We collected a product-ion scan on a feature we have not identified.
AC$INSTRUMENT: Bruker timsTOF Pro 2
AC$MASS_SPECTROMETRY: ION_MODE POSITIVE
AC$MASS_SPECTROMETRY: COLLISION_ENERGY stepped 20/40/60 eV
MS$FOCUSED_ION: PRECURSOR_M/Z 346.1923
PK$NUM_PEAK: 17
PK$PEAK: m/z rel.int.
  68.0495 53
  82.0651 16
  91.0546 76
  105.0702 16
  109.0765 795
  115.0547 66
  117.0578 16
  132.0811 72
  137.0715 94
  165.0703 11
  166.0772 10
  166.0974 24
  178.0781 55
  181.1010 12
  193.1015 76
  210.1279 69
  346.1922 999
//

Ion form [M+H]+; neutral M computed as 346.1923 - 1.0073 = 345.1850.
Q: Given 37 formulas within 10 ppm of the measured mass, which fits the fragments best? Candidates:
C19H24FN3O2 -0.7 ppm, 100%
C22H23N3O +2.6 ppm, 100%
C12H21F2N9O +3.8 ppm, 100%
Rather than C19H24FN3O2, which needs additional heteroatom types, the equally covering C22H23N3O is selected (+2.6 ppm, RDBE 13).
Interpreting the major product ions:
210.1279 C15H16N+, loss of C7H8N2O
193.1015 C15H13+, loss of C7H11N3O
137.0715 C7H9N2O+, loss of C15H15N
132.0811 C9H10N+, loss of C13H14N2O
115.0547 C9H7+, loss of C13H17N3O
109.0765 C6H9N2+, loss of C16H15NO
91.0546 C7H7+, loss of C15H17N3O; benzyl/tropylium
ID: Cc1nn(C)cc1CC(=O)N1CCc2ccccc2C1c1ccccc1  FORMULA: C22H23N3O
